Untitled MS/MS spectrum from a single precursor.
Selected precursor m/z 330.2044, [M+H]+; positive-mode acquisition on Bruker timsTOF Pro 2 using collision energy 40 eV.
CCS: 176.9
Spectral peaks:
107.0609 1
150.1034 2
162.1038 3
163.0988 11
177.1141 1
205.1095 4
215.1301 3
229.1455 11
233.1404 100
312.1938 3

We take [M+H]+, so the intact neutral weighs 330.2044 - 1.0073 = 329.1971 Da.
Formula: C16H23N7O, +2.2 ppm, RDBE 9 (one of 23 candidates at 10 ppm).
Key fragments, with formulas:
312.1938 C16H22N7+, loss of water (H2O)
233.1404 C12H17N4O+, loss of C4H7N3
229.1455 C13H17N4+, loss of C3H7N3O
205.1095 C10H13N4O+, loss of C6H11N3
163.0988 C8H11N4+, loss of C8H13N3O
Which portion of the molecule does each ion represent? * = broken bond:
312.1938 *C1(Cc2nncn2C)CCCN(c2cc(NC3CC3)ncn2)C1
233.1404 *C1(O)CCCN(c2cc(NC3CC3)ncn2)C1
229.1455 *CC1(*)CCCN(c2cc(NC3CC3)ncn2)C1
205.1095 *CC1(O)CCCN(c2cc(N*)ncn2)C1
Our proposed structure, Cn1cnnc1CC1(O)CCCN(c2cc(NC3CC3)ncn2)C1, matches the formula C16H23N7O.
